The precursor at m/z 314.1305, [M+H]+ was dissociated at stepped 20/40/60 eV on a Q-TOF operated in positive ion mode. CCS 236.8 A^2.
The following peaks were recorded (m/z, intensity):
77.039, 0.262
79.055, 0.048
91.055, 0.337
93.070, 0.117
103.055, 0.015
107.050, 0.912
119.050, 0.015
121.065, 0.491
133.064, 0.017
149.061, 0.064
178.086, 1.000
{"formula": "C17H16FN3O2", "groups": "amide, aniline nitrogen, nitrile, benzene ring, aryl fluoride", "smiles": "CNC(=O)COc1cccc(CNc2ccc(F)cc2C#N)c1"}
